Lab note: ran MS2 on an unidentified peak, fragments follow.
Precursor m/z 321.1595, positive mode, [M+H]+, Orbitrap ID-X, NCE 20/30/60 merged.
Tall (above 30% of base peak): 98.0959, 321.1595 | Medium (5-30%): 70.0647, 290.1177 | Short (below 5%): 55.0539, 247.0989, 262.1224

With [M+H]+ as the ion type, we get M = 321.1595 - 1.0073 = 320.1522.
A 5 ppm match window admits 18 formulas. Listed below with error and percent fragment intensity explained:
C12H21F5N2O2 -0.3 ppm, 21%
C10H18F2N8O2 +0.5 ppm, 21%
C20H20N2O2 -0.8 ppm, 21%
C11H22FN6O2P -1.1 ppm, 21%
C12H22ClFN6O -1.7 ppm, 19%
Coverage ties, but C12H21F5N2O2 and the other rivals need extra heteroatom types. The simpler C20H20N2O2 is right (-0.8 ppm; RDBE 12).
Product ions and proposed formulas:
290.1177 C19H16NO2+, loss of CH5N
262.1224 C18H16NO+, loss of C2H5NO
98.0959 C6H12N+, loss of C14H9NO2
70.0647 C4H8N+, loss of C16H13NO2
55.0539 C4H7+, loss of C16H14N2O2
Fragment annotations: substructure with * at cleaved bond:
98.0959 *CN1CCCCC1
The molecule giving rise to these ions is O=C(CN1CCCCC1)Nc1cccc2c1C(=O)c1ccccc1-2 (C20H20N2O2).
